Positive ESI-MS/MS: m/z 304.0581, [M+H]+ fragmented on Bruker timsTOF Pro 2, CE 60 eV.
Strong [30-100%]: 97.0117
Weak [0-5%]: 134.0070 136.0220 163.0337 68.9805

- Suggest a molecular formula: C14H13N3OS2
- Connectivity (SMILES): O=C(Cn1ccc(-c2ccsc2)n1)NCc1cccs1
